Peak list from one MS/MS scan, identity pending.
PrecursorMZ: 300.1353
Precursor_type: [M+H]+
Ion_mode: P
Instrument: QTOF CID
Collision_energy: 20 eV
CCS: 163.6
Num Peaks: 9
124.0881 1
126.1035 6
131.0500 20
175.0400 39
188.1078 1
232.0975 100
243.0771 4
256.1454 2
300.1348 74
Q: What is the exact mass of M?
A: 299.1270
Q: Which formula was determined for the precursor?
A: C16H18N3O3+
Q: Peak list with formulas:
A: 232.0975 C13H14NO3+, 175.0400 C10H7O3+, 131.0500 C9H7O+
Q: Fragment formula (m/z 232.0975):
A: C13H14NO3+
Q: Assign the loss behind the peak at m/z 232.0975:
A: C3H4N2
Q: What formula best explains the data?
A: C16H17N3O3
Q: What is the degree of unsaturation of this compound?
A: 10
Q: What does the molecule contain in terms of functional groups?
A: carboxylic acid; tertiary amine; benzene ring; furan; pyrazole
Q: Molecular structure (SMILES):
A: CN(CCn1cccn1)Cc1c(C(=O)O)oc2ccccc12
